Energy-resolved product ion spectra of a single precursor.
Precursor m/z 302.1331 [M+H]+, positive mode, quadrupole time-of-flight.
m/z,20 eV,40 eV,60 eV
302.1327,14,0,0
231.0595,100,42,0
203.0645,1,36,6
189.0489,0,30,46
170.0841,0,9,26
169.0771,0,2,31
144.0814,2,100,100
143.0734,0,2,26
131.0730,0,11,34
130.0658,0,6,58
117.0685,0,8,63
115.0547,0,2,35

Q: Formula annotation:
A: C16H19N3OS
Q: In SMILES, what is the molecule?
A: Cc1cccc(-n2ccnc2SCC(=O)N2CCCC2)c1
